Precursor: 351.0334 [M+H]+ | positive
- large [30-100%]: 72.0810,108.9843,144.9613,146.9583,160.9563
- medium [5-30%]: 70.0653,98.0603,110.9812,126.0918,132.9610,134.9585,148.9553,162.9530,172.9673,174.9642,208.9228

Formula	C13H16Cl2N2O3S
Fragments	144.9613 C6H3Cl2+, 108.9843 C6H2Cl+, 72.0810 C4H10N+
Groups	amide; sulfonamide; benzene ring; pyrrolidine; aryl chloride
Smiles	O=C(CCNS(=O)(=O)c1c(Cl)cccc1Cl)N1CCCC1
Name	2,6-dichloro-N-[3-oxo-3-(pyrrolidin-1-yl)propyl]benzene-1-sulfonamide
Instrument	Bruker timsTOF Pro 2
Collision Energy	60 eV
Ccs	172.8
